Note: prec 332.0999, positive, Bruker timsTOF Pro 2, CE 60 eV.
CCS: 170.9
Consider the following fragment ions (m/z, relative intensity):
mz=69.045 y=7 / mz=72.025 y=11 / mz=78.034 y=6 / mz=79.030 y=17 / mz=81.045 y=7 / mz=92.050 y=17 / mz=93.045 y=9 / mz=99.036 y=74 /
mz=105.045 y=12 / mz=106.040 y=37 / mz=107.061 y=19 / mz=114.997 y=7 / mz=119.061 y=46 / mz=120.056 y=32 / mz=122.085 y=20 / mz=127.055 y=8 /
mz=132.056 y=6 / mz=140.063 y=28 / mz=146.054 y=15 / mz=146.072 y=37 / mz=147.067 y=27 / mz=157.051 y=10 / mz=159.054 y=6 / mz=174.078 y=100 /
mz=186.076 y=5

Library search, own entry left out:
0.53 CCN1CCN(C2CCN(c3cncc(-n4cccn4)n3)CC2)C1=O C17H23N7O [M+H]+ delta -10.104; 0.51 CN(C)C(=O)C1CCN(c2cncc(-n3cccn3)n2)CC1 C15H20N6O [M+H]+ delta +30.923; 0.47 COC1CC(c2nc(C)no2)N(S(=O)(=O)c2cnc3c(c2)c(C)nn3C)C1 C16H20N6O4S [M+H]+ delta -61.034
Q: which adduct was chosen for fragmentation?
[M+H]+
Which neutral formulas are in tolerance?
C17H12F3N3O (-1.9 ppm), C12H21ClF2NO3P (+3.2 ppm), C12H15F2N5O2S (+3.5 ppm), C15H20ClFNO2P (+6.7 ppm); 66 CHNOPSFCl formulas within 10 ppm
Formula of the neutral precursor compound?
C12H15F2N5O2S
Structural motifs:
sulfonamide; pyrazole
2D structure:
Cn1cc(NS(=O)(=O)c2cnn(C3CCC3)c2)c(C(F)F)n1
